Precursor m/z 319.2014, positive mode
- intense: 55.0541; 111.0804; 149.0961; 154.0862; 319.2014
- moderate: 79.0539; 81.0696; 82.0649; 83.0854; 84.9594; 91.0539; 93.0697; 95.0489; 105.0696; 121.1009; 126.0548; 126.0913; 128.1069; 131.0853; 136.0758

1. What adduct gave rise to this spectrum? [M+H]+
2. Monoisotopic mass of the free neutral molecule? 318.1943
3. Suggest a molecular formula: C18H26N2O3
4. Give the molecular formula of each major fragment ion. 154.0862 C8H12NO2+, 149.0961 C10H13O+, 55.0541 C4H7+
5. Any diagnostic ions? 91.0539 = benzyl/tropylium
6. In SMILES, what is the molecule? Cc1cc(CCNC(=O)N2CCC3(CCOC3)C2)cc(C)c1O
7. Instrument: Orbitrap ID-X
8. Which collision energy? stepped or merged NCE 20/30/60
